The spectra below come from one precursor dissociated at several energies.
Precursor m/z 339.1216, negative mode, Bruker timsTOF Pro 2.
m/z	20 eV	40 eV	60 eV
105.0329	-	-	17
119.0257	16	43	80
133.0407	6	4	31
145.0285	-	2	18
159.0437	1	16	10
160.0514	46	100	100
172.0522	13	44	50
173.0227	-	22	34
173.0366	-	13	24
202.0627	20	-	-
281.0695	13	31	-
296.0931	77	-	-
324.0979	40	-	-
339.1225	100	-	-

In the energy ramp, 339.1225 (C16H15N6O3-) starts as the base peak and 160.0514 (C8H6N3O-) ends as it.
Precursor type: [M-H]-. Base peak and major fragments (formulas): 324.0979 C15H12N6O3-; 172.0522 C9H6N3O-; 160.0514 C8H6N3O-; 133.0407 C7H5N2O-; 119.0257 C6H3N2O-; 105.0329 C7H5O-. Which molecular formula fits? C16H16N6O3. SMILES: COc1ccc(NC(=O)c2cccnc2OC)cc1-n1nnnc1C.
